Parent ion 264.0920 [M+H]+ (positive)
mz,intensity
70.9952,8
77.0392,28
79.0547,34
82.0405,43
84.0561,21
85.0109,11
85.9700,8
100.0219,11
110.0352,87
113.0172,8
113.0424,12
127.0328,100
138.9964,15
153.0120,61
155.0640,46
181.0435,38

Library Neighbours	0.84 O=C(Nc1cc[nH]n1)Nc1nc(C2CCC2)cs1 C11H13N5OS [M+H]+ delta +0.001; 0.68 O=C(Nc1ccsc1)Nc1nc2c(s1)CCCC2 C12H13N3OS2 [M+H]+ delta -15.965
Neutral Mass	263.0841
Formula	C11H13N5OS
Precursor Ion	C11H14N5OS+
Fragments	181.0435 C8H9N2OS+, 155.0640 C7H11N2S+, 153.0120 C6H5N2OS+, 138.9964 C5H3N2OS+, 127.0328 C5H7N2S+, 110.0352 C4H4N3O+, 84.0561 C3H6N3+, 82.0405 C3H4N3+
Smiles	O=C(Nc1ccn[nH]1)Nc1nc2c(s1)CCCC2
Name	3-(1H-pyrazol-5-yl)-1-(4,5,6,7-tetrahydro-1,3-benzothiazol-2-yl)urea
Instrument	Bruker timsTOF Pro 2
Collision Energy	60 eV
Ccs	158.2
